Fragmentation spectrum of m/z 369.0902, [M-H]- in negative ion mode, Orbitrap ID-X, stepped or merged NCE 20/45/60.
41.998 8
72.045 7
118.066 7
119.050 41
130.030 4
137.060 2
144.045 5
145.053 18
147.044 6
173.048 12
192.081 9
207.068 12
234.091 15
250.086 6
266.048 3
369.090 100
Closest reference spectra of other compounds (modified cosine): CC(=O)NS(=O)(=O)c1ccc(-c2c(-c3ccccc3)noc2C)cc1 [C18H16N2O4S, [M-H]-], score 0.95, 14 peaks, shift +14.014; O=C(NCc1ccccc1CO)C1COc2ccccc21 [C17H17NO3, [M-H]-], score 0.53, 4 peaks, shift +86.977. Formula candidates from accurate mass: C12H20F6N2S2 (+0.7 ppm), C19H18N2O4S (-3.4 ppm), C9H14ClF3N10O (-4.8 ppm), C14H21F2O7P (-4.9 ppm); 72 CHNOPSFCl formulas within 5 ppm. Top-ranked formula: C19H18N2O4S. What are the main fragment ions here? 234.091 C16H12NO-, 192.081 C14H10N-, 145.053 C9H7NO-. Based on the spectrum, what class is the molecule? Benzene and substituted derivatives / Benzenesulfonamides. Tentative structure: c1ccccc1-c1noc(C)c1-c1ccc(S(=O)(=O)NC(=O)CC)cc1. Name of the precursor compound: Parecoxib.
